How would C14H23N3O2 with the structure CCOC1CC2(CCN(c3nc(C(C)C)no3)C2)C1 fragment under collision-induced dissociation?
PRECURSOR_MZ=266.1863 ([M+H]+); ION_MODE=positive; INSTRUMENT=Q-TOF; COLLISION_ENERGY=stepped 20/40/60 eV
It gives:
266.187|100 154.087|5 136.076|26 111.056|4 108.081|5 107.050|11 93.070|25 91.055|27 81.071|3 79.055|10 77.039|34 69.009|3
CCS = 168.8
